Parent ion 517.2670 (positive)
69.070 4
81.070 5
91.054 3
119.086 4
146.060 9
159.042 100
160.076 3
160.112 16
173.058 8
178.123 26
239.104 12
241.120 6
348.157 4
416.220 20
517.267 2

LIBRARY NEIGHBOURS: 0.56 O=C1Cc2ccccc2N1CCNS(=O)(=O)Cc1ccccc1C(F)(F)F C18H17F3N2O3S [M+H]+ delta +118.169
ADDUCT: [M+H]+
FORMULA: C29H35F3N2O3
SMILES: CCc1cc(C(C)=NOCc2ccc(C3CCCCC3)c(C(F)(F)F)c2)ccc1CN1CC(C(=O)O)C1
NAME: Siponimod
INSTRUMENT: Orbitrap ID-X
COLLISION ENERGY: NCE 20/30/60 merged
